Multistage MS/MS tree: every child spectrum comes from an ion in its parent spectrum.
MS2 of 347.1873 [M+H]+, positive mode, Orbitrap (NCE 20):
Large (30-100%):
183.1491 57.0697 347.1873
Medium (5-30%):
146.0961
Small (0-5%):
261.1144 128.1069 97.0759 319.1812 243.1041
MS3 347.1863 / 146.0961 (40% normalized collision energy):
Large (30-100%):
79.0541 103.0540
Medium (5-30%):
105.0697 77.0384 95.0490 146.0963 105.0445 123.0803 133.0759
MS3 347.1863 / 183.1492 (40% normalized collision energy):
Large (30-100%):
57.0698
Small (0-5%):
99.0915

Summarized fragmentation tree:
C18H24FN4O2+, minus C8H5FN2O gives C10H19N2O+
formula: C18H23FN4O2
smiles: CC(C)(C)C(=O)N1CCN(Cc2noc(-c3ccc(F)cc3)n2)CC1
